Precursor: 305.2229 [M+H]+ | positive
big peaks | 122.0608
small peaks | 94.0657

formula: C18H28N2O2
fragments: 122.0608 C7H8NO+; 94.0657 C6H8N+
groups: amide; alcohol; pyrrolidine
smiles: Cc1ccc(C(=O)N2CCCC2C2CCCCC2(C)O)n1C
instrument: Bruker timsTOF Pro 2
collision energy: 40 eV
ccs: 172.5
